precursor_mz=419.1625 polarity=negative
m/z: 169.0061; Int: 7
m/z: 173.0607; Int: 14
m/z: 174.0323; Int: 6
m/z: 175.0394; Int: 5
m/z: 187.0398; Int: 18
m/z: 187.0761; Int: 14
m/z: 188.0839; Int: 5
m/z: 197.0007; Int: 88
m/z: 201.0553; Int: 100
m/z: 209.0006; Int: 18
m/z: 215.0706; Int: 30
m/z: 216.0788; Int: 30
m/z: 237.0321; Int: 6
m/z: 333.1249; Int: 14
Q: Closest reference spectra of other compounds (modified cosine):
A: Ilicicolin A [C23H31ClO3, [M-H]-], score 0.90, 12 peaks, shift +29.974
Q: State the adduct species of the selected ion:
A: [M-H]-
Q: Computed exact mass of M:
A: 420.1704
Q: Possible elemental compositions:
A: C13H27ClF2N6O5 (-0.4 ppm), C17H24N8O3S (+1.4 ppm), C23H29ClO5 (-1.4 ppm), C18H32ClF3O3S (-3.6 ppm), C23H25N4O2P (-4.1 ppm); 83 CHNOPSFCl formulas within 5 ppm
Q: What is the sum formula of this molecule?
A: C23H29ClO5
Q: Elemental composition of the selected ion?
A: C23H28ClO5-
Q: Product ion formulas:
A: 333.1249 C19H22ClO3-; 216.0788 C13H12O3-; 215.0706 C13H11O3-; 201.0553 C12H9O3-; 197.0007 C9H6ClO3-; 187.0761 C12H11O2-; 187.0398 C11H7O3-; 173.0607 C11H9O2-
Q: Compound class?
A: Terpene glycosides
Q: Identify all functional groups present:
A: ketone; aldehyde; phenol; benzene ring; aryl chloride
Q: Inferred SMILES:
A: CC(=CCc1c(O)c(Cl)c(C)c(C=O)c1O)CCC=C(C)C1CC(=O)C(C)(C)O1
Q: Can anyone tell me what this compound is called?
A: Ascofuranone
Q: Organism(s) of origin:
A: Septoria viciae, Ascochyta viciae and 1 more
Q: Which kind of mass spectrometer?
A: Orbitrap ID-X
Q: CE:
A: NCE 60
